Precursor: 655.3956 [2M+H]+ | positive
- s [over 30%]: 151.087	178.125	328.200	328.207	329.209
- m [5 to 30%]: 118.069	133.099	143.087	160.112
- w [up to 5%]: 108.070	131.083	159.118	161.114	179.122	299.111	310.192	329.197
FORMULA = C19H25N3O2
NAME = [1-(3-tert-butyl-1H-pyrazole-4-carbonyl)-3-phenylpyrrolidin-3-yl]methanol
SMILES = C1CC(CO)(c2ccccc2)CN1C(=O)c1c[nH]nc1C(C)(C)C
INSTRUMENT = Bruker timsTOF Pro 2
COLLISION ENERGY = 60 eV
CCS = 261.6
